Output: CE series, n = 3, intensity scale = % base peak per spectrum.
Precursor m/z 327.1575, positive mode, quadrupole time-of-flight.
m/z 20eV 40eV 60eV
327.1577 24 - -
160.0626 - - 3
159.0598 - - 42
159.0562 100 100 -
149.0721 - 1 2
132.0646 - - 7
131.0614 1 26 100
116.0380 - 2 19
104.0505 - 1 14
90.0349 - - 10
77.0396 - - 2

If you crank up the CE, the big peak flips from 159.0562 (C9H7N2O+) to 131.0614 (C8H7N2+).
- Precursor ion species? [M+H]+
- Peak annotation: 159.0562 C9H7N2O+, 131.0614 C8H7N2+, 116.0380 C7H4N2+, 90.0349 C6H4N+
- Neutral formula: C16H18N6O2
- Tentative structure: COC1CC(c2ncn[nH]2)N(C(=O)c2ccc3c(c2)ncn3C)C1
